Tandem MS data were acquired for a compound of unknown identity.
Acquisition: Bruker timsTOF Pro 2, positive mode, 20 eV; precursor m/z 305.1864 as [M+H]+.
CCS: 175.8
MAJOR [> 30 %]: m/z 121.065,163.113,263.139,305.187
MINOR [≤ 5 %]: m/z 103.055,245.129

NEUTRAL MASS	304.1787
PRECURSOR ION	C17H25N2O3+
FRAGMENTS	263.139 C14H19N2O3+; 163.113 C11H15O+; 121.065 C8H9O+
NEUTRAL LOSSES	C3H6 (propene) to 263.139
FORMULA	C17H24N2O3
RDBE	7
GROUPS	amide; lactam; benzene ring
SMILES	CC(C)Oc1ccc(CCNC(=O)C2(C)CCNC2=O)cc1
